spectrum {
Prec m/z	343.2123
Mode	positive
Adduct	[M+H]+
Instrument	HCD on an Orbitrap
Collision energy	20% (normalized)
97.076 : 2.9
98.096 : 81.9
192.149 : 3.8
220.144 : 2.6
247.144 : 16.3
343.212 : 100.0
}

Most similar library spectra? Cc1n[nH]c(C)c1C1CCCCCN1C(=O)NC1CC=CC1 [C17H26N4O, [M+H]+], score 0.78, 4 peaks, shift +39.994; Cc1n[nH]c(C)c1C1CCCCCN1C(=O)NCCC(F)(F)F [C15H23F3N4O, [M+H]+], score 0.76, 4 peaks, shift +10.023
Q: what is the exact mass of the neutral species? 342.2056
MolecularFormula: C19H26N4O2
What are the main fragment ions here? 247.144 C14H19N2O2+, 192.149 C11H18N3+, 98.096 C6H12N+
Which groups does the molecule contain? methoxy, urea, benzene ring, piperidine, imidazole
Please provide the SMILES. CCc1nccn1CC1CCN(C(=O)Nc2ccccc2OC)CC1
